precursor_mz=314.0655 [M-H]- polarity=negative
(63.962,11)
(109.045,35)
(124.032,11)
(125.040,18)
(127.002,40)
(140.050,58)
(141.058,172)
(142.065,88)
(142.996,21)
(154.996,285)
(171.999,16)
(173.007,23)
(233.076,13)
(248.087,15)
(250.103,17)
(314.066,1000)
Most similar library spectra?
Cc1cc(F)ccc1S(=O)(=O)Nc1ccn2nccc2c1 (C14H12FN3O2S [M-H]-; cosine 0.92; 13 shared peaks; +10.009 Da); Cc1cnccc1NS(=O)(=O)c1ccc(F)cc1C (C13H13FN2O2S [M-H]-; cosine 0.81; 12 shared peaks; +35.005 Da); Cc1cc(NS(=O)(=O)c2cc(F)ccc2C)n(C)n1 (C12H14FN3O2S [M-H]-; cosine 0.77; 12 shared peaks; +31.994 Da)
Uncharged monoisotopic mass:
315.0729
Formula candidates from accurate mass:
C17H14FNO2S (-0.5 ppm), C12H14F5NOS (+3.7 ppm), C14H15F2NO3S (-4.1 ppm), C8H14F5NO6 (-4.3 ppm); 30 CHNOPSFCl formulas within 5 ppm
Composition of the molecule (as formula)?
C17H14FNO2S
Which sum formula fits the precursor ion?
C17H13FNO2S-
What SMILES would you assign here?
Cc1cc(F)ccc1S(=O)(=O)Nc1cccc2ccccc12
What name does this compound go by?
4-fluoro-2-methyl-N-(1-naphthyl)benzenesulfonamide
MS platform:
Orbitrap ID-X
Which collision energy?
NCE 20/45/60 merged
